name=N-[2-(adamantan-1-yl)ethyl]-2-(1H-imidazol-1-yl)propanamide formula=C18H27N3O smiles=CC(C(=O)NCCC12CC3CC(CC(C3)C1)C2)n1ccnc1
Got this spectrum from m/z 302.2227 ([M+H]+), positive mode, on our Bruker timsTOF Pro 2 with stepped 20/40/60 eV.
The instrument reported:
strong (>30%): 302.223 [C18H28N3O+] 206.191 [C14H24N+] 135.117 [C10H15+]
medium (5-30%): 93.070 [C7H9+] 107.086 [C8H11+] 69.045 [C3H5N2+] 163.149 [C12H19+] 79.055 [C6H7+]
weak (<5%): 81.070 [C6H9+] 121.102 [C9H13+] 77.039 91.055
CCS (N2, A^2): 185.8
